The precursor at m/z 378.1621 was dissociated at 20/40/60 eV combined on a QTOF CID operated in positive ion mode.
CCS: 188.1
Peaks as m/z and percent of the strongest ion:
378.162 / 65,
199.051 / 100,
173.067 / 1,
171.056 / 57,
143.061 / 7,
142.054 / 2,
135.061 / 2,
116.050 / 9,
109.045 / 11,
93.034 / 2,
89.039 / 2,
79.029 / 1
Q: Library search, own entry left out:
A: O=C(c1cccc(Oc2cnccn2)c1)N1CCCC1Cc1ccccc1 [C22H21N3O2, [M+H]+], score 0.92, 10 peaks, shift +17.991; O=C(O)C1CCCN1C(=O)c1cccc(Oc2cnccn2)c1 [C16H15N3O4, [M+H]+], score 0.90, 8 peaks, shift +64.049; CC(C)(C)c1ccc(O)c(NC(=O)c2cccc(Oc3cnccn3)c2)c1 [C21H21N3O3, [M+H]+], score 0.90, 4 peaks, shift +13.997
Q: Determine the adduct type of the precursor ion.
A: [M+H]+
Q: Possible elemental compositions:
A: C22H20FN3O2 (+2.3 ppm), C12H27NO12 (+4.0 ppm), C17H20F5N3O (+5.8 ppm); 95 CHNOPSFCl formulas within 10 ppm
Q: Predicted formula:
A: C22H20FN3O2
Q: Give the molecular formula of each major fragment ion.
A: 199.051 C11H7N2O2+, 109.045 C7H6F+
Q: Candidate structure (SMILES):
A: O=C(c1cccc(Oc2cnccn2)c1)N1CCCC1Cc1cccc(F)c1
Q: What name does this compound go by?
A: 2-(3-{2-[(3-fluorophenyl)methyl]pyrrolidine-1-carbonyl}phenoxy)pyrazine
